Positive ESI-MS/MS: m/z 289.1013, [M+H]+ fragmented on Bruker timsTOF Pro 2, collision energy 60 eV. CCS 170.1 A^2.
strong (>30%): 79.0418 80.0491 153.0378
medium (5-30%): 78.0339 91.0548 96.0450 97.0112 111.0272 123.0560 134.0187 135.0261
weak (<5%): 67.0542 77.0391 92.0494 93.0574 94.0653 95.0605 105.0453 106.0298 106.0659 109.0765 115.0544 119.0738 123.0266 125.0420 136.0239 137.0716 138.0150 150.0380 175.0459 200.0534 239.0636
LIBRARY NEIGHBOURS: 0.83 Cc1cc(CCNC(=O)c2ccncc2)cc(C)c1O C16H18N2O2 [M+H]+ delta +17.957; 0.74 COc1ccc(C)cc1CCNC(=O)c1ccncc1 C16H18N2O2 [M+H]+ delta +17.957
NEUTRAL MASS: 288.0932
FORMULA: C15H16N2O2S
SMILES: CC1(CNC(=O)c2ccncc2)OCCc2sccc21
